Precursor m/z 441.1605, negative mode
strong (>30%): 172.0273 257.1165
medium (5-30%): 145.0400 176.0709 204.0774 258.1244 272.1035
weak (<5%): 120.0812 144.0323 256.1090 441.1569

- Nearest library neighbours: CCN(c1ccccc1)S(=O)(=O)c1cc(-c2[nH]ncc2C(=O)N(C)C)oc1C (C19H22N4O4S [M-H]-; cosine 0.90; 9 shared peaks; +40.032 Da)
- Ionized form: [M-H]-
- Theoretical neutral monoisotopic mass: 442.1675
- What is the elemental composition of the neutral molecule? C22H26N4O4S
- Interpreted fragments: 258.1244 C14H16N3O2-; 204.0774 C10H10N3O2-; 120.0812 C8H10N-
- What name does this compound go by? N,2-DIMETHYL-N-(4-METHYLPHENYL)-5-[4-(PIPERIDINE-1-CARBONYL)-1H-PYRAZOL-5-YL]FURAN-3-SULFONAMIDE
- Connectivity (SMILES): Cc1ccc(N(C)S(=O)(=O)c2cc(-c3[nH]ncc3C(=O)N3CCCCC3)oc2C)cc1
- Instrument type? Orbitrap ID-X
- Which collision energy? 45% (normalized)
